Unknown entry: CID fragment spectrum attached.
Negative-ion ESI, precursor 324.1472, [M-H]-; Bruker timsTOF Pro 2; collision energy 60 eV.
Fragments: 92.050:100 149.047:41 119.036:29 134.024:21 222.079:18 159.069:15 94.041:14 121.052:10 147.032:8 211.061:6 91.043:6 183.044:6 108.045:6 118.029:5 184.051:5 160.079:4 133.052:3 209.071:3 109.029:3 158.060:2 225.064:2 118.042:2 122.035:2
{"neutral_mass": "325.1539", "precursor_ion": "C17H18N5O2-", "fragments": "222.079 C12H8N5-, 149.047 C6H5N4O-, 119.036 C5H3N4-, 94.041 C4H4N3-, 92.050 C6H6N-", "formula": "C17H19N5O2", "rdbe": "11", "groups": "amide; aniline nitrogen; benzene ring; pyrimidine", "smiles": "n1cncc(NC(=O)c2ccc(NC(=O)C3CC3)cc2)c1N(C)C", "name": "4-cyclopropaneamido-N-[4-(dimethylamino)pyrimidin-5-yl]benzamide"}
